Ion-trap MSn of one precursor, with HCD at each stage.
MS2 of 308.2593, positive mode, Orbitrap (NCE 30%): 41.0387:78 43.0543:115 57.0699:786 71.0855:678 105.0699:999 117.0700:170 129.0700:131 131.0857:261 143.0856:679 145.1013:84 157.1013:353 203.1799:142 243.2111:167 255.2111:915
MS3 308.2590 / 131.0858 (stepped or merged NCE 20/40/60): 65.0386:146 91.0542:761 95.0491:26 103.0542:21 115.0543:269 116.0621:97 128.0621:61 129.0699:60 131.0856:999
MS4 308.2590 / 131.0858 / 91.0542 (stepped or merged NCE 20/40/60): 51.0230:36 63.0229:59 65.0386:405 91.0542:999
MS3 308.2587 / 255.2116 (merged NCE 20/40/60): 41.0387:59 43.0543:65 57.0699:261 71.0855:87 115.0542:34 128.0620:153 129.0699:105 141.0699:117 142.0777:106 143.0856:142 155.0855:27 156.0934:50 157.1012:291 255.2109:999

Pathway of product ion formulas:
C19H34NO2+, minus C9H23NO2 gives C10H11+, minus C3H4 gives C7H7+
C19H34NO2+, minus H7NO2 gives C19H27+
What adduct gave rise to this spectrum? [M+H]+. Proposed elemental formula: C19H33NO2. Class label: Amines. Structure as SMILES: CCCCCCCCc1ccc(CCC(N)(CO)CO)cc1. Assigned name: Fingolimod.
